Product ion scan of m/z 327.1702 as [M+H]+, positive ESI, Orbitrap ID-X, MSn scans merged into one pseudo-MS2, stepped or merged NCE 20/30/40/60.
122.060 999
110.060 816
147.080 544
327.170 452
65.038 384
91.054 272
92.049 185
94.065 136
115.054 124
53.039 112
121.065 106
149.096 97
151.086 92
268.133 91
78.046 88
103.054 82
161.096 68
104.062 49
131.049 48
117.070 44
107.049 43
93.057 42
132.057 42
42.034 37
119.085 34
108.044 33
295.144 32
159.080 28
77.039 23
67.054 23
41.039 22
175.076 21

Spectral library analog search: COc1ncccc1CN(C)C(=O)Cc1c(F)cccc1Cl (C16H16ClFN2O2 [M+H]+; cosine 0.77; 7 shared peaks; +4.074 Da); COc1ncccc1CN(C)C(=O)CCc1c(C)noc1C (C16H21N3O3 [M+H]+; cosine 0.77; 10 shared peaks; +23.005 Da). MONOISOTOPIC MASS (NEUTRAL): 326.1630. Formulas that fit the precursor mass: C19H22N2O3 (-0.4 ppm), C12H22N8OS (-2.5 ppm), C14H22F4N2O2 (+3.6 ppm), C14H31ClN2S2 (+3.7 ppm); 18 CHNOPSFCl formulas within 5 ppm. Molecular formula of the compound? C19H22N2O3. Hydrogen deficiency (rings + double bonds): 10. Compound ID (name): 1-(4-METHOXYPHENYL)-N-[(2-METHOXYPYRIDIN-3-YL)METHYL]-N-METHYLCYCLOPROPANE-1-CARBOXAMIDE. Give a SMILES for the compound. COc1ccc(C2(C(=O)N(C)Cc3cccnc3OC)CC2)cc1.
